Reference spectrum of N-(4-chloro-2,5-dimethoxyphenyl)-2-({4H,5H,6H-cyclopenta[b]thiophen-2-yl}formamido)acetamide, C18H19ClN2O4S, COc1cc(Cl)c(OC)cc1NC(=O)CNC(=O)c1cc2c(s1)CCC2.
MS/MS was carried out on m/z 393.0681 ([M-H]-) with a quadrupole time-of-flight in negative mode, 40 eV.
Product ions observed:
123.028;35%|155.986;97%|171.009;100%|182.973;49%|197.996;44%|206.028;38%|254.010;23%|269.034;47%
